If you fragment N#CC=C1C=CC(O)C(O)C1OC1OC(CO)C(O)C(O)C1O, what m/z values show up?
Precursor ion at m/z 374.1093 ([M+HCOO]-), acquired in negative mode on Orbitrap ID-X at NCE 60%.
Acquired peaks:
{"peakList": [[41.003, 37, "C2HO-"], [44.998, 94, "CHO2-"], [55.018, 97, "C3H3O-"], [57.034, 54, "C3H5O-"], [59.013, 419, "C2H3O2-"], [71.013, 534, "C3H3O2-"], [73.029, 157, "C3H5O2-"], [83.013, 69, "C4H3O2-"], [85.029, 313, "C4H5O2-"], [89.024, 37, "C3H5O3-"], [93.034, 60, "C6H5O-"], [95.013, 51, "C5H3O2-"], [101.024, 177, "C4H5O3-"], [102.034, 514, "C7H4N-"], [113.024, 150, "C5H5O3-"], [120.045, 41, "C7H6NO-"], [121.029, 770, "C7H5O2-"], [130.029, 702, "C8H4NO-"], [146.024, 142, "C8H4NO2-"], [148.040, 999, "C8H6NO2-"]]}
